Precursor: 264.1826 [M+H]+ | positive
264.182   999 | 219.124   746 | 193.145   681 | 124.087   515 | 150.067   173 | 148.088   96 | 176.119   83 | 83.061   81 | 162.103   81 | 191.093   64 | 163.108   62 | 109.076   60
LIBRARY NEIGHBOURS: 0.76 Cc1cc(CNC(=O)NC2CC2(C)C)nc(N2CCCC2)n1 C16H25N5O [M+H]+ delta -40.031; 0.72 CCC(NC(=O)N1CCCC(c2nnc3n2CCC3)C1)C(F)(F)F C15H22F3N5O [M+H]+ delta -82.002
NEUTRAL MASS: 263.1746
CANDIDATE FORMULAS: C13H21N5O (+2.7 ppm), C11H26N3O2P (-3.6 ppm), C12H26ClN3O (-4.2 ppm), C13H29NS2 (+4.5 ppm); 6 CHNOPSFCl formulas within 10 ppm
FORMULA: C13H21N5O
FRAGMENTS: 219.124 C11H15N4O+, 193.145 C10H17N4+, 191.093 C9H11N4O+, 176.119 C10H14N3+, 162.103 C9H12N3+, 148.088 C8H10N3+, 124.087 C6H10N3+, 83.061 C4H7N2+
SMILES: CCNC(=O)N1CCC(Nc2cc(C)nc(C)n2)C1
INSTRUMENT: Bruker timsTOF Pro 2
COLLISION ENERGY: stepped 20/40/60 eV
CCS: 167.0
